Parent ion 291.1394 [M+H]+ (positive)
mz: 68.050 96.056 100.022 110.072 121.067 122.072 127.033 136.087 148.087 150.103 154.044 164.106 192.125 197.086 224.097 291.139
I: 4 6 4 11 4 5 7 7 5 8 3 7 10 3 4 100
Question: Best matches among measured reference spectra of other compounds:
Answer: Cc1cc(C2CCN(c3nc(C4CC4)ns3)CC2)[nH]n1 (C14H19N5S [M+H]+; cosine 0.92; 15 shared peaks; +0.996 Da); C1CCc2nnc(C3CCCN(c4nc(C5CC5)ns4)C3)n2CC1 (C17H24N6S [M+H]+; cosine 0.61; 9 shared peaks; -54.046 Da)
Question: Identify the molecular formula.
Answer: C13H18N6S
Question: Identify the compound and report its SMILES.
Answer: C1CC1c1nsc(N2CCC(c3cc(N)[nH]n3)CC2)n1
Question: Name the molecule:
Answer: 3-[1-(3-cyclopropyl-1,2,4-thiadiazol-5-yl)piperidin-4-yl]-1H-pyrazol-5-amine
Question: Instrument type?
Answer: Bruker timsTOF Pro 2
Question: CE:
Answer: 20/40/60 eV combined
Question: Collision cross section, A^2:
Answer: 170.3
